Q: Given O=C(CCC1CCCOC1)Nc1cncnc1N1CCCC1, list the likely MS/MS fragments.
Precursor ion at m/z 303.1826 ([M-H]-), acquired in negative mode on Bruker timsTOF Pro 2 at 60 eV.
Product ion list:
67.030 | 4
92.026 | 10 C4H2N3-
94.042 | 24 C4H4N3-
108.044 | 4 C6H6NO-
108.056 | 7 C5H6N3-
109.053 | 9 C4H5N4-
119.037 | 100 C5H3N4-
132.044 | 3
133.052 | 28 C6H5N4-
134.024 | 2
135.069 | 13 C6H7N4-
145.051 | 3 C7H5N4-
161.084 | 5 C8H9N4-
203.093 | 7 C10H11N4O-
Ion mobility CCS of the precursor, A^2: 179.5
